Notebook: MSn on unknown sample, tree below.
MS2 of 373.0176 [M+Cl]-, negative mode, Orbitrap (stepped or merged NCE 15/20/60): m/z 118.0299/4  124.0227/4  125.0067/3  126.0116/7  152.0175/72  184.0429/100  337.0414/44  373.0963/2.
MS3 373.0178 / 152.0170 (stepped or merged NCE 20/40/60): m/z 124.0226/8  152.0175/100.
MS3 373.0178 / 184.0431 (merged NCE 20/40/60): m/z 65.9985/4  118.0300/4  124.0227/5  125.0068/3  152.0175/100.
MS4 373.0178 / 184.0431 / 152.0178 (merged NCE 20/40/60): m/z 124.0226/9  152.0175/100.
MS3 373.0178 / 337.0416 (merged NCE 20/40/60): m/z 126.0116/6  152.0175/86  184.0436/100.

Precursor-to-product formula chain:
C15H15Cl2N2O3S-, minus C8H9Cl2NO2 gives C7H6NOS-
C15H15Cl2N2O3S-, minus C7H5Cl2NO gives C8H10NO2S-, minus CH4O gives C7H6NOS-
C15H15Cl2N2O3S-, minus ClH gives C15H14ClN2O3S-
Q: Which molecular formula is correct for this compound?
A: C15H15ClN2O3S
Q: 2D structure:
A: COC(=O)c1c(NC(=O)Nc2cccc(Cl)c2)sc(C)c1C
